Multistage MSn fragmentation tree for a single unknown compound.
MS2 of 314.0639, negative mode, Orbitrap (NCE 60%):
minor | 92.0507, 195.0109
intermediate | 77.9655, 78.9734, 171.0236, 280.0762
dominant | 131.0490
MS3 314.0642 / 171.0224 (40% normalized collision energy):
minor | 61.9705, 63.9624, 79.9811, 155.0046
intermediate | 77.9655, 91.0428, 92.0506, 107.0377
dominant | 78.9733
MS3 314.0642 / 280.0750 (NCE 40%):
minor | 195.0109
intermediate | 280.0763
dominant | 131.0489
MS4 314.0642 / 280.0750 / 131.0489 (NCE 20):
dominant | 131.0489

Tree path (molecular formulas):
C12H16N3O3S2-, minus C6H9NOS gives C6H7N2O2S-
C12H16N3O3S2-, minus H2S gives C12H14N3O3S-
Adduct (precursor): [M-H]-. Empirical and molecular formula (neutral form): C12H17N3O3S2. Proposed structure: NS(=O)(=O)c1ccc(NC(=S)NCC2CCCO2)cc1. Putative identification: 4-({[(tetrahydro-2-furanylmethyl)amino]carbothioyl}amino)benzenesulfonamide.
